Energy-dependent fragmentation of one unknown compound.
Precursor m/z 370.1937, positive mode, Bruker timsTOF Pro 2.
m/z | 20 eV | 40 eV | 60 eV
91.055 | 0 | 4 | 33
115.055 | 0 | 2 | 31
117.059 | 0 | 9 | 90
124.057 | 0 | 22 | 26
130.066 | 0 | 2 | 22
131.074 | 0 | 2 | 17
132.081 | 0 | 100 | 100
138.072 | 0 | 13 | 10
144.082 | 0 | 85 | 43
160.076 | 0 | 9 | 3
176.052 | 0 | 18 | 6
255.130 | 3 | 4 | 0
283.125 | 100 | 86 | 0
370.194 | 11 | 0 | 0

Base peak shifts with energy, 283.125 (C17H16FN2O+) first, then 132.081 (C9H10N+) at the top of the ramp.
ADDUCT	[M+H]+
FRAGMENTS	283.125 C17H16FN2O+; 176.052 C10H7FNO+; 138.072 C8H9FN+; 132.081 C9H10N+; 124.057 C7H7FN+
FORMULA	C21H24FN3O2
SMILES	O=C1C(Nc2ccccc2CN2CCOCC2)CCN1c1ccccc1F
NAME	1-(2-fluorophenyl)-3-({2-[(morpholin-4-yl)methyl]phenyl}amino)pyrrolidin-2-one
